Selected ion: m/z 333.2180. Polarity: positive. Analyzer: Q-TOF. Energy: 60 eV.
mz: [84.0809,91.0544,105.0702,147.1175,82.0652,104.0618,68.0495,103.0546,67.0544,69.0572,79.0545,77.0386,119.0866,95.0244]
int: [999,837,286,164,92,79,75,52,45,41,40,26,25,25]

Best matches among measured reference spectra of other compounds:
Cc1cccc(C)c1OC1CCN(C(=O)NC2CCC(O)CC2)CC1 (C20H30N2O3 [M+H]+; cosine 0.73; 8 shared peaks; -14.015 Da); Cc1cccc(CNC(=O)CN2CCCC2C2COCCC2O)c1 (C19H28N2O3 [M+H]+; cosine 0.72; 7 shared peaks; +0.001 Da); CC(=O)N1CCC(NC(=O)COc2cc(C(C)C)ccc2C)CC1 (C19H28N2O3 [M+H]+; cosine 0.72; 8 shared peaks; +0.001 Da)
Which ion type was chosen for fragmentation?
[M+H]+
Identify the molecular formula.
C19H28N2O3
Signature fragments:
91.0544 = benzyl/tropylium; 77.0386 = phenyl
In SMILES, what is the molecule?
CCCCc1ccc(CC(=O)N2CCC(C)(NCC(=O)O)C2)cc1
